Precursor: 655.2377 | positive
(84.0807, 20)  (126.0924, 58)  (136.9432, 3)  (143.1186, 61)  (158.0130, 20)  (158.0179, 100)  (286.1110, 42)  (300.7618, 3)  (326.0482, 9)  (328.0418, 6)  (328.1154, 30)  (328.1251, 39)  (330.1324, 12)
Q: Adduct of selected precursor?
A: [2M+H]+
Q: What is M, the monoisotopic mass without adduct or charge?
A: 327.1150
Q: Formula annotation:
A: C15H19ClFN3O2
Q: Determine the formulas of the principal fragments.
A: 143.1186 C7H15N2O+; 126.0924 C7H12NO+; 84.0807 C5H10N+
Q: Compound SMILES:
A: CC(=O)N1CCC(NC(=O)CNc2ccc(Cl)c(F)c2)CC1
Q: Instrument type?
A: Bruker timsTOF Pro 2
Q: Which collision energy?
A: 60 eV
Q: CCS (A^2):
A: 238.2
